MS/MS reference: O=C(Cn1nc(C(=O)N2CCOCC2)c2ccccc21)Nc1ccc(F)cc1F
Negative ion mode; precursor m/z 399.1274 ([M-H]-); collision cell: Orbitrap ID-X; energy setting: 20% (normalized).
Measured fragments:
#Peak m/z;Abundance
136.0196;66
244.1081;4
282.0675;2
379.1200;34
399.1264;100
